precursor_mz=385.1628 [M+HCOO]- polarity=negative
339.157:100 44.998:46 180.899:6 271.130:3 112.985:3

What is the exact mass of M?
340.1648
State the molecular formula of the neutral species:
C17H20N6O2
Key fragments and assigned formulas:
339.157 C17H19N6O2-
Structure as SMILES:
Cc1cc(C)n(-c2cc(NCCNC(=O)c3ccco3)nc(C)n2)n1
Which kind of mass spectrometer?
Orbitrap ID-X
CE:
NCE 20
